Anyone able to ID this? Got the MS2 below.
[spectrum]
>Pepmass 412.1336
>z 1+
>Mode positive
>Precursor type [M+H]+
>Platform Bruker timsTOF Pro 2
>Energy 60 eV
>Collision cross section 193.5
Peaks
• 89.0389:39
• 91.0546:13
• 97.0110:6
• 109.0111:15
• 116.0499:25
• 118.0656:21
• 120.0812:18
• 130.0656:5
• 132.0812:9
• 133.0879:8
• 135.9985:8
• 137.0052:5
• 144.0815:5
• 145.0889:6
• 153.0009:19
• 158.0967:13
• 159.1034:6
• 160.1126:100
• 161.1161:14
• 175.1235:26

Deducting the [M+H]+ adduct from the precursor gives 412.1336 - 1.0073 = 411.1263 Da.
Mass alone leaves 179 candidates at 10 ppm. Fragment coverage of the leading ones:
C18H22FN3O5S -0.2 ppm, 100%
C16H16F3N7O3 -0.8 ppm, 100%
C14H21N9O2S2 +0.9 ppm, 100%
C21H21N3O4S +2.5 ppm, 100%
NOTE: C21H21N3O4S and C16H16F3N7O3 tie on coverage -> reporting C21H21N3O4S (+2.5 ppm, RDBE 13)
Interpreting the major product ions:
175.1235 C11H15N2+, loss of C10H7NO4S
160.1126 C11H14N+, loss of C10H8N2O4S
158.0967 C11H12N+, loss of C10H10N2O4S
153.0009 C7H5O2S+, loss of C14H17N3O2
120.0812 C8H10N+, loss of C13H12N2O4S
118.0656 C8H8N+, loss of C13H14N2O4S
116.0499 C8H6N+, loss of C13H16N2O4S
91.0546 C7H7+, loss of C14H15N3O4S
89.0389 C7H5+, loss of C14H17N3O4S
Solution: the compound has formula C21H21N3O4S and SMILES Cc1ccc(N2CCCC(NS(=O)(=O)c3ccccc3-c3ccno3)C2=O)cc1.
